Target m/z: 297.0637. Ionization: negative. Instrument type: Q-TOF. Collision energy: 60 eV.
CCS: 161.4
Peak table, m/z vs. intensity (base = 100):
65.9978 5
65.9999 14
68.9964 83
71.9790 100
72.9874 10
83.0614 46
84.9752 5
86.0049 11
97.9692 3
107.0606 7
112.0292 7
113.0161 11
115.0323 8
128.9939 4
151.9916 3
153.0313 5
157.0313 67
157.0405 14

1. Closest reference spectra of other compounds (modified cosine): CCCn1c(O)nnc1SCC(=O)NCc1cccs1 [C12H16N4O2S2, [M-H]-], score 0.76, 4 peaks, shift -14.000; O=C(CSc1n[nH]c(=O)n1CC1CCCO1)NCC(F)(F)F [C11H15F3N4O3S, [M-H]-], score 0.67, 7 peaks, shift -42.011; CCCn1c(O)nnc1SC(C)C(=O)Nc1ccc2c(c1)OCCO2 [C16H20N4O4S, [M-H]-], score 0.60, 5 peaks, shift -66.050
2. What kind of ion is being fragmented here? [M-H]-
3. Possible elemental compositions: C9H13F3N4O2S (-0.5 ppm), C13H13F2N2O2P (+9.1 ppm), C8H15ClN4O6 (+9.9 ppm); 51 CHNOPSFCl formulas within 10 ppm
4. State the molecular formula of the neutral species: C9H13F3N4O2S
5. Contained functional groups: amide, thioether, trifluoromethyl
6. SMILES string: CCCn1c(SCC(=O)NCC(F)(F)F)n[nH]c1=O
